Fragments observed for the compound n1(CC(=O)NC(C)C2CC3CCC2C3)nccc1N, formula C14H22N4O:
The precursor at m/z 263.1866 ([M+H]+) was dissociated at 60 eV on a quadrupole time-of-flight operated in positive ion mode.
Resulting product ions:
Small: 65.0388,83.0484,93.0698,95.0857. Medium: 67.0548,69.0455,77.0391,84.0561. Large: 79.0548,81.0704,96.0560.
